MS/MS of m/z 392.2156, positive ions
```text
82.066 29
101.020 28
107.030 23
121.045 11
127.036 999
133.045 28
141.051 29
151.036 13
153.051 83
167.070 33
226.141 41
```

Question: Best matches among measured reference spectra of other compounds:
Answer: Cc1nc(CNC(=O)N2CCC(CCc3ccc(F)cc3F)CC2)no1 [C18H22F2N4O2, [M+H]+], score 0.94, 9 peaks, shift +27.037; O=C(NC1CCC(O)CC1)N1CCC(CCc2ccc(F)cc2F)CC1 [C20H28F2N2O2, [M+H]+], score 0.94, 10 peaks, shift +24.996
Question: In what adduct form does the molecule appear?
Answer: [M+H]+
Question: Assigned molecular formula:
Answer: C21H27F2N3O2
Question: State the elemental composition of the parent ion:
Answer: C21H28F2N3O2+
Question: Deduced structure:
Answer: Cc1noc(C)c1CCNC(=O)N1CCC(CCc2ccc(F)cc2F)CC1
Question: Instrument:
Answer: Bruker timsTOF Pro 2
Question: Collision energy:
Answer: 60 eV
Question: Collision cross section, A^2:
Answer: 196.4
